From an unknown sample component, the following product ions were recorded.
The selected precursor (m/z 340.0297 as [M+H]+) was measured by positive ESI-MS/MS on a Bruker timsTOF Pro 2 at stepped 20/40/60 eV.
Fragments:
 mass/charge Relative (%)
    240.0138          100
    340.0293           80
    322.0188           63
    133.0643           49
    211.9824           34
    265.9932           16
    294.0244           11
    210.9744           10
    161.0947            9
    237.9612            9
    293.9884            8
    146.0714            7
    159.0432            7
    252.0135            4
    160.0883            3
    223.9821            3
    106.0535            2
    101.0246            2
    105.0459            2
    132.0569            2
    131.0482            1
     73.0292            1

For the [M+H]+ case the neutral comes to 340.0297 - 1.0073 = 339.0224 Da.
The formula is C13H14BrN3O3 (+1.7 ppm, RDBE 8).
Breaking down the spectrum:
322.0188 C13H13BrN3O2+, loss of water (H2O)
294.0244 C12H13BrN3O+, loss of formic acid (or H2O + CO) (CH2O2)
265.9932 C10H9BrN3O+, loss of C3H6O2
240.0138 C9H11BrN3+, loss of C4H4O3
211.9824 C7H7BrN3+, loss of C6H8O3
Give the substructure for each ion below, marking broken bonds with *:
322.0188 *C(=O)CCC(=O)Nc1nc2ccc(Br)cc2n1CC
294.0244 *CCC(=O)Nc1nc2ccc(Br)cc2n1CC
265.9932 *C(=O)Nc1nc2ccc(Br)cc2n1CC
240.0138 *Nc1nc2ccc(Br)cc2n1CC
This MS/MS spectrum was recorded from CCn1c(NC(=O)CCC(=O)O)nc2ccc(Br)cc21, which has the formula C13H14BrN3O3.
